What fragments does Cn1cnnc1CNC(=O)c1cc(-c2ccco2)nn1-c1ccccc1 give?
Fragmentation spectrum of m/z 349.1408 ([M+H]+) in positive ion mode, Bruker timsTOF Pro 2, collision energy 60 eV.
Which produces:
Large [over 30%]: 106.0295; 127.0553; 154.0659; 155.0634; 179.0613; 181.0766; 237.0666
Medium [5 to 30%]: 77.0390; 89.0387; 96.0565; 116.0506; 128.0506; 128.0626; 129.0708; 208.0637
Collision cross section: 190.7
